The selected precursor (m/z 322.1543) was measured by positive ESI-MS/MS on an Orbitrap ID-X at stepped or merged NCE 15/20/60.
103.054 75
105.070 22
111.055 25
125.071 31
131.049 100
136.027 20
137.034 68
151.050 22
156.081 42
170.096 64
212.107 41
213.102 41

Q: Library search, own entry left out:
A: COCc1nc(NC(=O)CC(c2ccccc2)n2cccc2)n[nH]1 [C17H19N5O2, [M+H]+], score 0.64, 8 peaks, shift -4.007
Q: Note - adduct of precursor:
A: [M+H]+
Q: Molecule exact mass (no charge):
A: 321.1477
Q: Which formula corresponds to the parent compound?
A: C19H19N3O2
Q: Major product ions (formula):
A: 137.034 C6H5N2O2+; 131.049 C9H7O+; 103.054 C8H7+
Q: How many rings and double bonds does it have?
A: 12
Q: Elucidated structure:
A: COc1ncccc1NC(=O)CC(c1ccccc1)n1cccc1
